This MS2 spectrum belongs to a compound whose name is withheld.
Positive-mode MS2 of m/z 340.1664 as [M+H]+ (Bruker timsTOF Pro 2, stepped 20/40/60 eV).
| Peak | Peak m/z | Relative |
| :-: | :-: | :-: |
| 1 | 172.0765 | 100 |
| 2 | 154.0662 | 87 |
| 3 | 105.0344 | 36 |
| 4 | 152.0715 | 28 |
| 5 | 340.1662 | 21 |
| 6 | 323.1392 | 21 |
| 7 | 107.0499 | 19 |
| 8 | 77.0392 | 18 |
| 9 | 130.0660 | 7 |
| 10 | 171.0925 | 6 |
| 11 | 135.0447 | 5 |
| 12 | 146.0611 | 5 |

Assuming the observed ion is [M+H]+, M is 340.1664 - 1.0073 = 339.1591 Da.
44 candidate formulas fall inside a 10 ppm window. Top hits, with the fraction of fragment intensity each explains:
C12H21N9OS +0.4 ppm, 100%
C19H21N3O3 +2.5 ppm, 100%
C13H22N7O2P +5.5 ppm, 100%
C12H18FN9O2 +7.0 ppm, 100%
C14H19F2N7O -8.2 ppm, 94%
Candidate C19H21N3O3 preferred (+2.5 ppm, RDBE 11); candidates such as C12H21N9OS achieve the same coverage only with more heteroatom kinds.
Identify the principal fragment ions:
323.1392 C19H19N2O3+, loss of ammonia (H3N)
172.0765 C11H10NO+, loss of C8H12N2O2
171.0925 C11H11N2+, loss of C8H11NO3
154.0662 C11H8N+, loss of C8H14N2O3
152.0715 C8H10NO2+, loss of C11H12N2O
130.0660 C9H8N+, loss of C10H14N2O3
107.0499 C7H7O+, loss of C12H15N3O2
105.0344 C7H5O+, loss of C12H17N3O2; benzoyl
77.0392 C6H5+, loss of C13H17N3O3; phenyl
Annotated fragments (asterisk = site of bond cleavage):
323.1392 *C(=O)c1ccccc1N1CCC(NC(=O)Cc2ccccc2O)C1
172.0765 *C(=O)c1ccccc1N1CCC(*)C1
152.0715 *NC(=O)Cc1ccccc1O
107.0499 *Cc1ccccc1O
The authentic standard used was 2-{3-[2-(2-hydroxyphenyl)acetamido]pyrrolidin-1-yl}benzamide, C19H21N3O3, SMILES NC(=O)c1ccccc1N1CCC(NC(=O)Cc2ccccc2O)C1.
